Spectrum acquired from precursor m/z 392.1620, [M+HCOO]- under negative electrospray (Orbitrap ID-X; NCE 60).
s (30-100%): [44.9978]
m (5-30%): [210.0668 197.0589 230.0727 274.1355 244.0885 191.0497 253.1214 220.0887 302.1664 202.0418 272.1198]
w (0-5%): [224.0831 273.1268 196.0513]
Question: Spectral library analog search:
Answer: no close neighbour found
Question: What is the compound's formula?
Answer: C18H22FN3O3
Question: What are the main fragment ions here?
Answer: 302.1664 C17H21FN3O-, 220.0887 C11H11FN3O-, 210.0668 C12H8N3O-, 202.0418 C10H5FN3O-, 44.9978 CHO2-
Question: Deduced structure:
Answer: CCn1cc(C(=O)O)c(=O)c2c(N)c(F)c(NC3CCCCC3)cc21
